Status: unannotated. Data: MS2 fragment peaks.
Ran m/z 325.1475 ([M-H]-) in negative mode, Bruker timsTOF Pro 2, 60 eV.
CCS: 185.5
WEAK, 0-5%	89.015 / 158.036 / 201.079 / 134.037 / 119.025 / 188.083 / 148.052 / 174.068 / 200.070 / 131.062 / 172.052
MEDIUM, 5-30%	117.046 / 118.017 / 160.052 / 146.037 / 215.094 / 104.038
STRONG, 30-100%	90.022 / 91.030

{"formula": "C18H19FN4O", "smiles": "CC1CN(Cc2ccc(F)cc2)CCN1C(=O)c1cc(C#N)c[nH]1"}
